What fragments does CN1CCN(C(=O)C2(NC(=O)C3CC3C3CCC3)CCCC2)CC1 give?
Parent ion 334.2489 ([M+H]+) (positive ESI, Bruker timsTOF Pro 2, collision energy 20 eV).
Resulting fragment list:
abundant | 101.108	206.155	234.149
less abundant | 84.082	334.249
